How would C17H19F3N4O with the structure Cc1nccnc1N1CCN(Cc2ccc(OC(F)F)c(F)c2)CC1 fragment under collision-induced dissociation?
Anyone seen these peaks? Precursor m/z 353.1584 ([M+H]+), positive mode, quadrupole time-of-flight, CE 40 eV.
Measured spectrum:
| m/z | rel. int. |
|---|---|
| 110.072 | 8 |
| 125.040 | 100 |
| 136.087 | 10 |
| 175.037 | 34 |
| 177.114 | 3 |
